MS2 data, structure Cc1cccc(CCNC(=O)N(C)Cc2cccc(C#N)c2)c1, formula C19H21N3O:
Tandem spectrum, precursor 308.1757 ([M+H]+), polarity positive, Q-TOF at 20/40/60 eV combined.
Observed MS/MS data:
msms <- data.frame(productMz = c(89.0387, 91.0546, 116.0499, 119.0859, 147.0921, 173.0713, 308.1765),
  y = c(0.128, 0.042, 1.000, 0.091, 0.043, 0.022, 0.107),
  assignment = c("C7H5+", "C7H7+", "C8H6N+", "C9H11+", "C9H11N2+", "C10H9N2O+", "C19H22N3O+"))
CCS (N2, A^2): 172.5
